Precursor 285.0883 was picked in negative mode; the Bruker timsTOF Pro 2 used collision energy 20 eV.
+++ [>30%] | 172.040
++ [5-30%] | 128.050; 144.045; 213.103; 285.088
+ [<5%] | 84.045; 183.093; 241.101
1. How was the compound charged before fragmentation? [M-H]-
2. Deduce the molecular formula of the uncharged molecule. C15H14N2O4
3. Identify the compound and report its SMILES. O=C(O)C1COCCN1C(=O)c1nccc2ccccc12
4. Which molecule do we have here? 4-(isoquinoline-1-carbonyl)morpholine-3-carboxylic acid
